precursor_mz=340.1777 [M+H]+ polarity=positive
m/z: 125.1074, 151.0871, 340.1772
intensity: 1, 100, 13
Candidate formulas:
C18H21N5O2 (+2.6 ppm), C14H29NO6S (-3.3 ppm), C10H25N7O4S (+4.6 ppm), C11H26FN7S2 (+8.6 ppm), C15H22F5N3 (-8.7 ppm); 33 CHNOPSFCl formulas within 10 ppm
Elemental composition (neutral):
C18H21N5O2
What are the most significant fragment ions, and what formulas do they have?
151.0871 C8H11N2O+
Predicted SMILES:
Cc1ccccc1-c1nc(CNC(=O)c2cn(C)nc2C(C)C)no1
Which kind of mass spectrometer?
Bruker timsTOF Pro 2
Energy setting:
20 eV
Collision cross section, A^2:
195.6
